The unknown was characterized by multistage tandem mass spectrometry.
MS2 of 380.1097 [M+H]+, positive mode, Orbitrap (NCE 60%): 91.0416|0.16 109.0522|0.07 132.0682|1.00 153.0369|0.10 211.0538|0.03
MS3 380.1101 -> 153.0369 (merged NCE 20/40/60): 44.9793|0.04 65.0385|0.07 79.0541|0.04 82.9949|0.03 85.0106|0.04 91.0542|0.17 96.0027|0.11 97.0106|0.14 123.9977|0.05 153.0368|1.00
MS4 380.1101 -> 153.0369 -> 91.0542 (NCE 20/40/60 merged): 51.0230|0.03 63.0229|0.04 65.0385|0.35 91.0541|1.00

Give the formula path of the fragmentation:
C17H22N3O3S2+ -(C9H13N3O2S)-> C8H9OS+ -(CH2OS)-> C7H7+
1. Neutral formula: C17H21N3O3S2
2. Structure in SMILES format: c1sc(CCC)cc1C(=O)NN=C(C)c1ccc(NS(C)(=O)=O)cc1
3. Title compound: N-(4-{N-[(5-propyl-3-thienyl)carbonyl]ethanehydrazonoyl}phenyl)methanesulfonamide
